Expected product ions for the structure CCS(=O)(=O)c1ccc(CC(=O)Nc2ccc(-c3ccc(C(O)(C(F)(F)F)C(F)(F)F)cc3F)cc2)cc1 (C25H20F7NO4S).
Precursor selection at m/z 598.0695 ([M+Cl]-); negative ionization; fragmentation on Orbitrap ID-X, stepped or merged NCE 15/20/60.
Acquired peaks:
Mass	abundance
598.068	10
562.091	84
492.088	5
378.035	60
308.033	2
282.054	6
209.027	5
185.999	5
183.048	31
154.009	100
132.022	3
112.985	2
106.042	4
68.996	17
63.963	2
